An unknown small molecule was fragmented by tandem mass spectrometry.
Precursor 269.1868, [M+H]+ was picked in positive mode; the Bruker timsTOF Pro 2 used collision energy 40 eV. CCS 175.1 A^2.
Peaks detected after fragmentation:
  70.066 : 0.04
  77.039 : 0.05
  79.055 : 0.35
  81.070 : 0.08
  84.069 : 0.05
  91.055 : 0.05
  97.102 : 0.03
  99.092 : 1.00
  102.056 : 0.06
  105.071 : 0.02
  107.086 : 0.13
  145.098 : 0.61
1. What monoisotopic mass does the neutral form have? 268.1787
2. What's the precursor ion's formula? C14H25N2O3+
3. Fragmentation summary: 145.098 C6H13N2O2+; 107.086 C8H11+; 102.056 C4H8NO2+; 99.092 C5H11N2+; 84.069 C4H8N2+; 81.070 C6H9+; 79.055 C6H7+; 77.039 C6H5+
4. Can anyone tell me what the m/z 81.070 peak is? C6H9+
5. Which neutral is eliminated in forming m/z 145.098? C8H12O
6. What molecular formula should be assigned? C14H24N2O3
7. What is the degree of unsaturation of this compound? 4
8. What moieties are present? carboxylic acid; amide; tertiary amine; piperazine
9. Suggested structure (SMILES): O=C(O)CN1CCN(C(=O)CCC2CCCC2)CC1
10. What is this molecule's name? 2-[4-(3-cyclopentylpropanoyl)piperazin-1-yl]acetic acid
